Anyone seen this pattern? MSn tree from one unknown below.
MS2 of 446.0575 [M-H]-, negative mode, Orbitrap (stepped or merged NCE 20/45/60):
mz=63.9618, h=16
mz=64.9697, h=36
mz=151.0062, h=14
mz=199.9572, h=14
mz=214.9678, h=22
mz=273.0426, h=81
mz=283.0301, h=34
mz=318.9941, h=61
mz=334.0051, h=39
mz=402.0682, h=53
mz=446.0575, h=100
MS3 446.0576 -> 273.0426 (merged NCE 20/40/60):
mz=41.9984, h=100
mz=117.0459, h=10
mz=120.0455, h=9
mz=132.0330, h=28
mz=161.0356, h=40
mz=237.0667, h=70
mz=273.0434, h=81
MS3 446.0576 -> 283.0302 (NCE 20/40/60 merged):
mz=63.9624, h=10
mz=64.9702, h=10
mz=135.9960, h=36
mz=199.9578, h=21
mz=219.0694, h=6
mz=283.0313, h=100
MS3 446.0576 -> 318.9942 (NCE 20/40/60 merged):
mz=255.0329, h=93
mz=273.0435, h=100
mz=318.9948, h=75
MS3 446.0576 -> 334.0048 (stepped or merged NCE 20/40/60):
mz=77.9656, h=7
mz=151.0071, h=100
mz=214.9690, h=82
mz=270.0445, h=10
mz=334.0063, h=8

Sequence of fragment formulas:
C20H17ClN3O5S- -(C6H9NO2)-> C14H8ClN2O3S-
C20H17ClN3O5S- -(C6H8O2)-> C14H9ClN3O3S-
Neutral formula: C20H18ClN3O5S
Structure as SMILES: n1nc(-c2ccccc2)oc1-c1cc(S(=O)(=O)N2CCC(C(=O)O)CC2)ccc1Cl
Structure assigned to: 1-[4-CHLORO-3-(5-PHENYL-1,3,4-OXADIAZOL-2-YL)BENZENESULFONYL]PIPERIDINE-4-CARBOXYLIC ACID
